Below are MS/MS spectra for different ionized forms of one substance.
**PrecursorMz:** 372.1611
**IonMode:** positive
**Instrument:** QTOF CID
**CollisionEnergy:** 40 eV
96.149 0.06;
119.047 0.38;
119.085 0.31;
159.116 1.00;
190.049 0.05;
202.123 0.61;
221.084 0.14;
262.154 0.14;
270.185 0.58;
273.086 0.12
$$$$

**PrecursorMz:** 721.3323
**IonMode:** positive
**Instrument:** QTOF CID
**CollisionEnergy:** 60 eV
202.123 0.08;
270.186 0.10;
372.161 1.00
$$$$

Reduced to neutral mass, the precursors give 349.1719 from 372.1611 as [M+Na]+, 349.1715 from 721.3323 as [2M+Na]+.
Q: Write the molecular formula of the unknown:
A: C19H27NO3S
Q: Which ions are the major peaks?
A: from the [M+Na]+ precursor, 270.185 C18H24NO+, 202.123 C13H16NO+, 159.116 C12H15+, 119.085 C9H11+, 119.047 C6H8NaO+
Q: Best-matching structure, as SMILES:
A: S(C)(=O)(=O)CC1(CC(=O)N2CCC(c3ccccc3C)CC2)CC1
